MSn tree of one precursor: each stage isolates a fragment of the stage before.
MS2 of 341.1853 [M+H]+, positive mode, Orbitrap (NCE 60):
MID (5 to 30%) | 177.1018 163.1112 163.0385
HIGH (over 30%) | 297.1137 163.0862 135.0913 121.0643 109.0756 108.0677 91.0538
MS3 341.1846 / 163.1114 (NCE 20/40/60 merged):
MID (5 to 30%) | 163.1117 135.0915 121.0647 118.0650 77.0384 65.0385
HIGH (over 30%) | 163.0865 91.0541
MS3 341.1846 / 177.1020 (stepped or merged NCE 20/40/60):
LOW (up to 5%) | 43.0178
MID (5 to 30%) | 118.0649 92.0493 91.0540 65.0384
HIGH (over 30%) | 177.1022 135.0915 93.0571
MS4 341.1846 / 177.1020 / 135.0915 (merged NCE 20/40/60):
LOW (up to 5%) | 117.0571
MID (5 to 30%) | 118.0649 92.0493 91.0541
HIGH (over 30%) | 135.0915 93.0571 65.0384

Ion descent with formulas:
C20H25N2O3+, minus C9H10N2O2 gives C11H15O+
C20H25N2O3+, minus C10H12O2 gives C10H13N2O+, minus C2H2O gives C8H11N2+
FORMULA	C20H24N2O3
SMILES	c1cc(OC(C)C(=O)Nc2cccc(NC(C)=O)c2)ccc1C(C)C
NAME	N-[3-(acetylamino)phenyl]-2-(4-isopropylphenoxy)propanamide
